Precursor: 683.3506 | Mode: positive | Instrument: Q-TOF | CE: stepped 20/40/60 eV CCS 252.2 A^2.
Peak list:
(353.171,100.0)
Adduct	[2M+Na]+
Formula	C16H22N6O2
